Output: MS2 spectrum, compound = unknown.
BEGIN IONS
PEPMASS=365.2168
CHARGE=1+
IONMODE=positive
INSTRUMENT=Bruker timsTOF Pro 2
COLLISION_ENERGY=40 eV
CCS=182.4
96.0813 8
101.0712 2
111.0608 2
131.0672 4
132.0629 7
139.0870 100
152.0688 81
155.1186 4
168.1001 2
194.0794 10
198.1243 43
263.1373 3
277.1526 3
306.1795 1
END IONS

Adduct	[M+H]+
Formula	C16H27F3N4O2
Groups	amide; tertiary amine; urea; piperidine; pyrrolidine; trifluoromethyl
Smiles	CNC(=O)CN1CCC(NC(=O)N2CCC(C(F)(F)F)C2(C)C)CC1
